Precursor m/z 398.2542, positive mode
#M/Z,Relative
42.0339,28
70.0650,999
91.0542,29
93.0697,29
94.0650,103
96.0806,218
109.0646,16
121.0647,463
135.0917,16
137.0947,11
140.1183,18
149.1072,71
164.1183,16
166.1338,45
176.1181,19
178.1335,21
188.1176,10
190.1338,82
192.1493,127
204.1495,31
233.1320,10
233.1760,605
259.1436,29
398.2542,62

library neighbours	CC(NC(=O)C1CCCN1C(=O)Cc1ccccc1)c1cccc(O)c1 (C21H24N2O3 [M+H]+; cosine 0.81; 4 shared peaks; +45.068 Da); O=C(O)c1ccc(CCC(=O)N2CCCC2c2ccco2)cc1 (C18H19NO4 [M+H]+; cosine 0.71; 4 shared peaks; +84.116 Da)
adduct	[M+H]+
neutral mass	397.2478
formula	C22H31N5O2
fragments	233.1760 C13H21N4+, 121.0647 C8H9O+, 70.0650 C4H8N+
groups	amide, methoxy, secondary amine, tertiary amine, benzene ring, piperidine, imidazole
name	N-[(2-methoxyphenyl)methyl]-2-(4-{3-methyl-5H,6H,7H,8H-imidazo[1,5-a]pyrazin-1-yl}piperidin-1-yl)acetamide
smiles	C1CN(CC(=O)NCc2ccccc2OC)CCC1c1nc(C)n2c1CNCC2
instrument	Orbitrap ID-X
collision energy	NCE 45%
